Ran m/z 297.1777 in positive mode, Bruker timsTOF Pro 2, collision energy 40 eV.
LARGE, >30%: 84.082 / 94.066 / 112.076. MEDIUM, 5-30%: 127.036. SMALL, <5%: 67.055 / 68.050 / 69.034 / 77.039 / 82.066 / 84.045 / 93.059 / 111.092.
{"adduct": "[M+H]+", "candidate_formulas": "C16H22F2N2O (+1.4 ppm), C14H27F2O2P (-4.2 ppm), C15H27ClF2O (-4.8 ppm); 17 CHNOPSFCl formulas within 10 ppm", "formula": "C16H22F2N2O", "diagnostic_ions": "84.082 = tetrahydropyridinium (piperidine type)", "smiles": "CC(CCc1ccc(F)c(F)c1)NC(=O)C1CCNCC1", "name": "N-[4-(3,4-difluorophenyl)butan-2-yl]piperidine-4-carboxamide"}
